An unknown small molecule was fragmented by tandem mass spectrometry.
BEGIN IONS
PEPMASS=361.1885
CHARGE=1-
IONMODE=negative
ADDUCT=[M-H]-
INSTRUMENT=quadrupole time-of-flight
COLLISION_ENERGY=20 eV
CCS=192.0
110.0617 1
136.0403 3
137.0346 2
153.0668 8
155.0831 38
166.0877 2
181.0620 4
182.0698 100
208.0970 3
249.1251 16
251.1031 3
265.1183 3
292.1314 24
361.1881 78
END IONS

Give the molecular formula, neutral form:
C18H26N4O4
Canonical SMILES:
Cc1noc(C)c1CC(=O)NC(c1nc(C(C)C)no1)C1CCOCC1
